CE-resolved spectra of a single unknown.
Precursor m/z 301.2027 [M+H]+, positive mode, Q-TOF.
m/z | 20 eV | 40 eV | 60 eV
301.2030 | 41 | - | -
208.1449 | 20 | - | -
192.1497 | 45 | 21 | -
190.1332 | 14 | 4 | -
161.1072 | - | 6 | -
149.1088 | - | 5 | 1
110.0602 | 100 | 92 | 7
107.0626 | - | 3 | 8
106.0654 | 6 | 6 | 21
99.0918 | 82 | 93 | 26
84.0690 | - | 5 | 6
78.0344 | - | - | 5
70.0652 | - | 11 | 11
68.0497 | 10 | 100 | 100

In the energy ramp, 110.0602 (C6H8NO+) starts as the base peak and 68.0497 (C4H6N+) ends as it.
{"fragments": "208.1449 C11H18N3O+; 192.1497 C11H18N3+; 190.1332 C11H16N3+; 110.0602 C6H8NO+; 106.0654 C7H8N+; 99.0918 C5H11N2+; 70.0652 C4H8N+; 68.0497 C4H6N+", "formula": "C17H24N4O", "smiles": "n1oc(C)c(CN2CCN(CCc3ccncc3)CC2)c1C"}
